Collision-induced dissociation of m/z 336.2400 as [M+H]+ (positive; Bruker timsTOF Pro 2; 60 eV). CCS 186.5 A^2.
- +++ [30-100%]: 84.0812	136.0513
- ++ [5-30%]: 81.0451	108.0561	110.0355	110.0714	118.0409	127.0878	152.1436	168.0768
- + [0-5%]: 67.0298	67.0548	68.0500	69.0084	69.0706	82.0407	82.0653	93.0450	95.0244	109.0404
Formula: C17H29N5O2
Smiles: COCCn1ccc(NC(=O)NC2CCN(C3CCCC3)CC2)n1
Name: 1-(1-cyclopentylpiperidin-4-yl)-3-[1-(2-methoxyethyl)-1H-pyrazol-3-yl]urea
